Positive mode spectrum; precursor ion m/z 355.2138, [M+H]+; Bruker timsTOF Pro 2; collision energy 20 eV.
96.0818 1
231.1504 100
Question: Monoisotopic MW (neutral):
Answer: 354.2056
Question: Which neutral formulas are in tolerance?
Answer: C12H28ClFN8O (+1.9 ppm), C20H26N4O2 (+2.7 ppm), C17H30N4O2S (-6.8 ppm); 37 CHNOPSFCl formulas within 10 ppm
Question: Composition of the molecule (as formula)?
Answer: C20H26N4O2
Question: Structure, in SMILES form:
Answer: CN(C(=O)CN1CCCCC1c1nnc(C2CCC2)o1)c1ccccc1
